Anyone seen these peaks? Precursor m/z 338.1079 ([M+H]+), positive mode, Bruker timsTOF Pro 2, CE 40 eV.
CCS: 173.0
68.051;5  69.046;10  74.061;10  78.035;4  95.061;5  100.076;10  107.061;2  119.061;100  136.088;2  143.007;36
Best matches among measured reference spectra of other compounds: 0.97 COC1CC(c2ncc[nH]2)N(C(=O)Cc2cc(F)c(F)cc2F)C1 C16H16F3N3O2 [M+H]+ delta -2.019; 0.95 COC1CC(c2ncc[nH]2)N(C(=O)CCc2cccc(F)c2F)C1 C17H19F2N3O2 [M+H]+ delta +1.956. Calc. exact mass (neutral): 337.0993. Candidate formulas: C18H21Cl2NO (+1.8 ppm), C16H17ClFN3O2 (+3.8 ppm), C15H17FN3O3P (+4.4 ppm), C10H20N5O4PS (+9.7 ppm); 74 CHNOPSFCl formulas within 10 ppm. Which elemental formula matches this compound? C16H17ClFN3O2. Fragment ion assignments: 143.007 C7H5ClF+; 74.061 C3H8NO+; 69.046 C3H5N2+. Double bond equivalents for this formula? 9. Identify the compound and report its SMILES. c1ccc(Cl)c(CC(=O)N2CC(OC)CC2c2ncc[nH]2)c1F.
